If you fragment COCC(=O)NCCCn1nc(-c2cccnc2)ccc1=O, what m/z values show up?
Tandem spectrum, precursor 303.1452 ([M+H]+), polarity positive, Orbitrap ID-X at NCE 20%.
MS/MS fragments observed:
strong (>30%): 130.086 [C6H12NO2+] 214.098 [C12H12N3O+] 303.146 [C15H19N4O3+]
medium (5-30%): 195.065
